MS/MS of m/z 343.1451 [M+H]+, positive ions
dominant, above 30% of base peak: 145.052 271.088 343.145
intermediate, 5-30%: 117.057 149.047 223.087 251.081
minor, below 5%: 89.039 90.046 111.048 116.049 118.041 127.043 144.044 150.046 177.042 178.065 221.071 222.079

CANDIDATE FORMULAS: C19H19FN2O3 (-0.4 ppm), C13H27ClN2O4S (-0.5 ppm), C15H18N8S (+0.9 ppm), C14H22F4N2OS (-3.1 ppm), C14H22N4O4S (+4.8 ppm); 33 CHNOPSFCl formulas within 5 ppm
FORMULA: C19H19FN2O3
FRAGMENTS: 271.088 C15H12FN2O2+; 145.052 C9H7NO+; 117.057 C8H7N+
GROUPS: alcohol, aniline nitrogen, benzene ring, pyridine, aryl fluoride
NAME: 1-((4-(4-amino-2-fluorophenoxy)quinolin-7-yl)oxy)-2-methylpropan-2-ol
SMILES: CC(C)(O)COc1ccc2c(Oc3ccc(N)cc3F)ccnc2c1
INSTRUMENT: Orbitrap ID-X, MSn scans merged into one pseudo-MS2
COLLISION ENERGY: NCE 20/40/45/60 merged
